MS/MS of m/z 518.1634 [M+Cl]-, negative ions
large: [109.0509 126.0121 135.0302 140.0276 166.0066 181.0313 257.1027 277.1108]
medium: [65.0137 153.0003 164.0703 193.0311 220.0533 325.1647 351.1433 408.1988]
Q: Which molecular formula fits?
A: C24H29N5O4S
Q: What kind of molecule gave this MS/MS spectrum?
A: Benzoic acids and derivatives
Q: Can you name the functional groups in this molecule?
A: ester, amide, thioether, benzene ring, piperidine, pyrimidine
Q: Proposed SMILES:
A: c1(SCC(=O)Nc2ccc(C(=O)OCC)cc2)cc(N2CCC(C(=O)NC3CC3)CC2)ncn1
Q: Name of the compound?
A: ETHYL 4-[2-({6-[4-(CYCLOPROPYLCARBAMOYL)PIPERIDIN-1-YL]PYRIMIDIN-4-YL}SULFANYL)ACETAMIDO]BENZOATE
Q: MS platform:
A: Orbitrap ID-X
Q: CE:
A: 60% (normalized)
